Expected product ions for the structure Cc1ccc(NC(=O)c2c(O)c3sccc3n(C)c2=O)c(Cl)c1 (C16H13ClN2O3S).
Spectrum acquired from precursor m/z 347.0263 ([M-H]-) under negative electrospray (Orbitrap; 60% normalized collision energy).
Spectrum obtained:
strong (>30%): 104.0495 112.0216 140.0259 180.0110
